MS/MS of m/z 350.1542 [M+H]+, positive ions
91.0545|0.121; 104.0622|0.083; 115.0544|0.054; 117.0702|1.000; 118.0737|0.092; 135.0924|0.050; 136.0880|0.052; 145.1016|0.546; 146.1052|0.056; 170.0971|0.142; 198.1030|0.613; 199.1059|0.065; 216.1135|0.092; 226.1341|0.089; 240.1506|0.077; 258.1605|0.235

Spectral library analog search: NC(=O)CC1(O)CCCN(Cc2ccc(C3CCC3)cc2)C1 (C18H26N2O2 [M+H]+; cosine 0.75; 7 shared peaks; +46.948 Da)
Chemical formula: C17H23N3O3S
Which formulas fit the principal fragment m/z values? 145.1016 C11H13+; 117.0702 C9H9+; 115.0544 C9H7+; 104.0622 C8H8+; 91.0545 C7H7+
Q: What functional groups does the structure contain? sulfone, alcohol, benzene ring
Best-matching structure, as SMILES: C(C)Cn1c(CO)nnc1S(=O)(=O)Cc1ccc(C2CCC2)cc1
Instrument: Bruker timsTOF Pro 2
Which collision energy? 40 eV
Collision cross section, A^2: 182.4
